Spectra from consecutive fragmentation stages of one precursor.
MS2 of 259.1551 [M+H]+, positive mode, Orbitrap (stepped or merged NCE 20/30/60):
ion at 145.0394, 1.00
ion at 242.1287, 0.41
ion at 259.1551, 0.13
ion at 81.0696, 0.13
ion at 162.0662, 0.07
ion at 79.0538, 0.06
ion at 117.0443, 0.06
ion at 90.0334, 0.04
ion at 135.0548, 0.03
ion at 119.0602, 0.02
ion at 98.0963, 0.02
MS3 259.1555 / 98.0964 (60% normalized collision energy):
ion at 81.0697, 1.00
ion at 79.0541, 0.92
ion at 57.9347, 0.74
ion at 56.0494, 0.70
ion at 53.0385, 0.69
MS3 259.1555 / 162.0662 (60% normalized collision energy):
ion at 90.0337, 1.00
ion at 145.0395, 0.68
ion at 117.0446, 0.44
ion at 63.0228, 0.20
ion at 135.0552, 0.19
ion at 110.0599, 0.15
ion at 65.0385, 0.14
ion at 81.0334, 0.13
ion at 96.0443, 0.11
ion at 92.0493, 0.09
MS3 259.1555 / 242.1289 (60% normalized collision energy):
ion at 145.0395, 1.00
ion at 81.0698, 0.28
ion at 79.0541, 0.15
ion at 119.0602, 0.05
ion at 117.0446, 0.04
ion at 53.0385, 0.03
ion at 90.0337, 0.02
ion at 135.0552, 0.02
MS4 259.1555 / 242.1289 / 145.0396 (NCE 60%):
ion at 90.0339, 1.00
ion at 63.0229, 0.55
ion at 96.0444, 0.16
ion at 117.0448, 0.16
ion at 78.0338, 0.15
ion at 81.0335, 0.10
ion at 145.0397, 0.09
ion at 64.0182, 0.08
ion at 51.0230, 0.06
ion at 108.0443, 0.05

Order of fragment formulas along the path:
C14H19N4O+, minus C8H7N3O gives C6H12N+
C14H19N4O+, minus C6H11N gives C8H8N3O+
C14H19N4O+, minus H3N gives C14H16N3O+, minus C6H11N gives C8H5N2O+
State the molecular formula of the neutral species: C14H18N4O. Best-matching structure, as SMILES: C1CC(N)CCC1NC(=O)c1cnn2ccccc12.
